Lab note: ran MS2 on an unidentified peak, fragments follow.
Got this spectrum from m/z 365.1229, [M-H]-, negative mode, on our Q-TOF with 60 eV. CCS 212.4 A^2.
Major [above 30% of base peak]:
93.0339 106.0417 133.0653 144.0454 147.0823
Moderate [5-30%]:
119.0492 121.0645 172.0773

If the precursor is [M-H]-, then M = 365.1229 + 1.0073 = 366.1302 Da.
103 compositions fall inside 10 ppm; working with C17H17F3N4O2 (-0.5 ppm; RDBE 10).
Main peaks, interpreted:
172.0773 C11H10NO-, loss of C6H6F3N3O
133.0653 C9H9O-, loss of C8H7F3N4O
119.0492 C8H7O-, loss of C9H9F3N4O
All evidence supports C17H17F3N4O2 with the connectivity CC(c1cc2ccccc2o1)N(C)C(=O)Nc1cnn(CC(F)(F)F)c1.
